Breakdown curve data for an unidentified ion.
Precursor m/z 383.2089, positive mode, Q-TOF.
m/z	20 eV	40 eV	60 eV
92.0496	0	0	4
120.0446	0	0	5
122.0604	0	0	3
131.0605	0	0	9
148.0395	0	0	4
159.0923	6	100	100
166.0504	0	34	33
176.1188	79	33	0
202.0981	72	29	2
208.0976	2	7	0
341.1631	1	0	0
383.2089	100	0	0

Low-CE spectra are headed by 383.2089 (C21H27N4O3+); high-CE spectra are headed by 159.0923 (C10H11N2+).
1. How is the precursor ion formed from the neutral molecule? [M+H]+
2. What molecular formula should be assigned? C21H26N4O3
3. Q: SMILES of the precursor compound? Cc1[nH]c(C(=O)NCCCc2nc3ccccc3[nH]2)c(C)c1C(=O)OC(C)C
